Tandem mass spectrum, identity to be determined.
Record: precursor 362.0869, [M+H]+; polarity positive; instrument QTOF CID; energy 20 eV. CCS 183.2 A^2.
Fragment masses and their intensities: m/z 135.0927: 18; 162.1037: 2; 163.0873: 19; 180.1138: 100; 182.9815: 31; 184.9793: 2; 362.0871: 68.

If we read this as [M+H]+, the neutral should be 362.0869 - 1.0073 = 361.0796 Da.
Allowing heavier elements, C17H20BrN3O fits at +1.8 ppm (RDBE 9).
Annotated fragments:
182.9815 C8H8Br+, loss of C9H13N3O
180.1138 C9H14N3O+, loss of C8H7Br
163.0873 C9H11N2O+, loss of C8H10BrN
135.0927 C8H11N2+, loss of C9H10BrNO
Match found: C17H20BrN3O / CC(NC(=O)Cc1n[nH]c2c1CCCC2)c1ccccc1Br
